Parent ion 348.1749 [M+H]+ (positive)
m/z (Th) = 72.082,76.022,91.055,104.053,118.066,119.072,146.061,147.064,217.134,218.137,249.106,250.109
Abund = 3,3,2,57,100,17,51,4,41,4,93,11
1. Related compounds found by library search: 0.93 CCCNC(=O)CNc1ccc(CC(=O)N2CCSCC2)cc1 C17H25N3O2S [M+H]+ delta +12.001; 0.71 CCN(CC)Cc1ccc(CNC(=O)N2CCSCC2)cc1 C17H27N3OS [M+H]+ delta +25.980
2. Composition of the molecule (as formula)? C18H25N3O2S
3. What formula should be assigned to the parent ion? C18H26N3O2S+
4. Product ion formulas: 249.106 C13H17N2OS+, 217.134 C13H17N2O+, 146.061 C9H8NO+, 118.066 C8H8N+, 104.053 C4H10NS+, 72.082 C4H10N+
5. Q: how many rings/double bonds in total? 8
6. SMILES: CN(C(=O)CNc1ccc(CC(=O)N2CCSCC2)cc1)C1CC1
7. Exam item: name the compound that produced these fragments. N-cyclopropyl-N-methyl-2-({4-[2-oxo-2-(thiomorpholin-4-yl)ethyl]phenyl}amino)acetamide
8. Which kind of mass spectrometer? Bruker timsTOF Pro 2
9. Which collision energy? 40 eV
10. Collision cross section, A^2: 195.7
